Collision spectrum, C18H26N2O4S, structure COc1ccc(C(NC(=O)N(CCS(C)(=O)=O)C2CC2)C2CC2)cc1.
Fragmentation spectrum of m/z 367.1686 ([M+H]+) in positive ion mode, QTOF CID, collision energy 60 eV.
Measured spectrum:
BIG PEAKS (>30%) at m/z 91.055 [C7H7+] / 121.065 [C8H9O+] / 131.050 [C9H7O+] / 146.073 [C10H10O+].
MID-SIZE PEAKS (5-30%) at m/z 77.039 [C6H5+] / 103.055 [C8H7+] / 105.070 [C8H9+] / 107.050 [C7H7O+] / 115.055 [C9H7+] / 117.070 [C9H9+] / 127.055 [C10H7+] / 128.063 [C10H8+] / 129.070 [C10H9+] / 130.078 [C10H10+] / 145.065 [C10H9O+] / 161.097 [C11H13O+].
